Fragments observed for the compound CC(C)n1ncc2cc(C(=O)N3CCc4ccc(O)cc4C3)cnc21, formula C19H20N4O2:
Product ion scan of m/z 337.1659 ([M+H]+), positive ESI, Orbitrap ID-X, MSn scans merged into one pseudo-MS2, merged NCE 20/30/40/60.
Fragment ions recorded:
63.0229 8
64.0181 22
65.0385 6
82.0287 5
91.0290 12
118.0399 39
121.0647 6
133.0522 11
136.0505 31
146.0348 96
146.0460 26
148.0504 29
148.0756 50
188.0818 100
190.0975 14
337.1658 51
